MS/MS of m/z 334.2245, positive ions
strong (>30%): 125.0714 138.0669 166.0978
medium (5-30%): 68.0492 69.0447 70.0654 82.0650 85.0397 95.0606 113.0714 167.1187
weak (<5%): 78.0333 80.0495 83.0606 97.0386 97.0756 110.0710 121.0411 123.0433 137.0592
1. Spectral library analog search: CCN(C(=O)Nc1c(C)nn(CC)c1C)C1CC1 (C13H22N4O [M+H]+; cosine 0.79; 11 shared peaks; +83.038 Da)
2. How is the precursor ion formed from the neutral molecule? [M+H]+
3. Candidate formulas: C17H27N5O2 (+2.2 ppm), C14H31N5O2S (-7.9 ppm), C12H25F2N9 (-8.6 ppm), C14H28F5N3 (-9.3 ppm); 13 CHNOPSFCl formulas within 10 ppm
4. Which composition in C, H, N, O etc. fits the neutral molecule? C17H27N5O2
5. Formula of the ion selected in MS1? C17H28N5O2+
6. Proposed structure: CCn1nc(C)c(NC(=O)C(=O)NC2CCN(CC3CC3)C2)c1C
7. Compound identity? N'-[1-(cyclopropylmethyl)pyrrolidin-3-yl]-N-(1-ethyl-3,5-dimethyl-1H-pyrazol-4-yl)ethanediamide
8. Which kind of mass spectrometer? Bruker timsTOF Pro 2
9. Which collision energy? 60 eV
10. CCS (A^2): 191.9
